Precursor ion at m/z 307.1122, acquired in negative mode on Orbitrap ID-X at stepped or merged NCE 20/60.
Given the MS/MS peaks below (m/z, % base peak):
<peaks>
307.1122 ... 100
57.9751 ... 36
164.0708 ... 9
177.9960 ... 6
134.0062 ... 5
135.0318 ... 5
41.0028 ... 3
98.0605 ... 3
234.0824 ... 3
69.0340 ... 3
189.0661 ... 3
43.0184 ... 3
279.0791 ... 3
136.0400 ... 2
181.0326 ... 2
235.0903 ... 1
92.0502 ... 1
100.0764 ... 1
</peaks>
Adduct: [M-H]-
Precursor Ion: C15H19N2O3S-
Formula: C15H20N2O3S
Rdbe: 7
Smiles: CCOC(=O)c1ccc(NC(=S)N2CCC(O)CC2)cc1
Name: ethyl 4-[(4-hydroxypiperidine-1-carbothioyl)amino]benzoate
